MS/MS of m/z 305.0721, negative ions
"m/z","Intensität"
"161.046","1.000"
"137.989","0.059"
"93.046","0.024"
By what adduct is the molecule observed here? [M-H]-. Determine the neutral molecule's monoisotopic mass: 306.0787. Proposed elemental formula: C13H14N4O3S. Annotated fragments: 137.989 C5H2N2OS-. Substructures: ester; amide; thiazole. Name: ethyl 2-[2-(5-methylpyrazine-2-amido)-1,3-thiazol-4-yl]acetate. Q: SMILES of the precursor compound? CCOC(=O)Cc1csc(NC(=O)c2cnc(C)cn2)n1. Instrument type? Bruker timsTOF Pro 2. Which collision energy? 40 eV. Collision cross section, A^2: 177.3.
